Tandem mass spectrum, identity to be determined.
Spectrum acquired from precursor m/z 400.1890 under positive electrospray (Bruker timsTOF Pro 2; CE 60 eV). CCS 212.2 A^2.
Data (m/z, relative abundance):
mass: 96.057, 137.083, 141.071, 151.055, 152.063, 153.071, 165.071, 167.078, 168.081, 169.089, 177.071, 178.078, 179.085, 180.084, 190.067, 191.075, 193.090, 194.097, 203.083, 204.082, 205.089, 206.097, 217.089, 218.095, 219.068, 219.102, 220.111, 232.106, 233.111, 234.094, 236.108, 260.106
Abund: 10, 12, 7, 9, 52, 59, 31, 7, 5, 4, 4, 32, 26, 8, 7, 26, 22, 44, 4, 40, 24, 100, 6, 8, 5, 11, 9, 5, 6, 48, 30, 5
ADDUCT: [M+H]+
NEUTRAL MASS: 399.1808
PRECURSOR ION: C22H22N7O+
FRAGMENTS: 153.071 C12H9+, 152.063 C12H8+, 137.083 C6H9N4+
FORMULA: C22H21N7O
RDBE: 16
GROUPS: amide; benzene ring
SMILES: n12cnnc1C(C)N(C(=O)c1nnn(-c3ccc(-c4ccccc4)cc3)c1C)CC2
